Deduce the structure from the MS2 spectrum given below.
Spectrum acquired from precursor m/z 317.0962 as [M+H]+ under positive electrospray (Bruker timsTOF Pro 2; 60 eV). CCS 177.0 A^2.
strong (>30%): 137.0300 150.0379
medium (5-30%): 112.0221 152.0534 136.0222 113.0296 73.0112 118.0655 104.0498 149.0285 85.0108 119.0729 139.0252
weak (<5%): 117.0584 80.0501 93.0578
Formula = C16H16N2O3S
Groups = carboxylic acid; amide; benzene ring; thiazole
Smiles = n1cc(C)sc1C(NC(=O)c1ccc(C(=O)O)cc1)C1CC1
Name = 4-{[cyclopropyl(5-methyl-1,3-thiazol-2-yl)methyl]carbamoyl}benzoic acid
